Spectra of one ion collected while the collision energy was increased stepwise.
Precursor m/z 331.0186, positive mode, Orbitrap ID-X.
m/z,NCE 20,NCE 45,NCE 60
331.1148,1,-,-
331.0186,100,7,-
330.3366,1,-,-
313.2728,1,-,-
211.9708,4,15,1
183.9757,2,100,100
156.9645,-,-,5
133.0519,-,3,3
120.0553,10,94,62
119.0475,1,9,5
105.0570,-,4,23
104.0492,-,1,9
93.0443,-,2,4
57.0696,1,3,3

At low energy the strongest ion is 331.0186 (C14H12BrN4O+), but at high energy 183.9757 (C7H7BrN+) outgrows it.
adduct	[M+H]+
formula	C14H11BrN4O
smiles	Cc1ccc(NC(=O)c2ccc3nccn3n2)c(Br)c1
